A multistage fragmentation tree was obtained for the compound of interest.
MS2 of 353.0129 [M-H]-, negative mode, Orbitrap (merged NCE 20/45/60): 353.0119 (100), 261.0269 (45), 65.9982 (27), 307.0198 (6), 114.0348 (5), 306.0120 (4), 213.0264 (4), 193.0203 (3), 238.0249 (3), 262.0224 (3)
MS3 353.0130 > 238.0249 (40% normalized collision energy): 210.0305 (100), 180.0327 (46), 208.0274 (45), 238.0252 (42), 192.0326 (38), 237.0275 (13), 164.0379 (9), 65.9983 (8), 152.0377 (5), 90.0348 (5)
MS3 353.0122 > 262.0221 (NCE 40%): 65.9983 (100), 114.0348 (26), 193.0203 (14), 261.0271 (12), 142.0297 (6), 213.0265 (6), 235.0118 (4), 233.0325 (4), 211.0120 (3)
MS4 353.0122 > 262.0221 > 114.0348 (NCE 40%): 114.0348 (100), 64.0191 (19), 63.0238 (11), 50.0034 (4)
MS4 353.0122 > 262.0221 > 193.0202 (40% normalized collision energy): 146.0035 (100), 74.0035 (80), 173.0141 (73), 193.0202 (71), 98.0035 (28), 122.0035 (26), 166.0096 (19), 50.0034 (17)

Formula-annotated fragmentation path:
C13H4F3N4O5- -(CF3NO2)-> C12H4N3O3-
C13H4F3N4O5- -(CHNO4)-> C12H3F3N3O-
Write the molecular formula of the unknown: C13H5F3N4O5. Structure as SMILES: N#Cc1c(C(F)(F)F)c([N+](=O)[O-])c(-c2cccc([N+](=O)[O-])c2)[nH]c1=O. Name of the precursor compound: SynuClean-D.
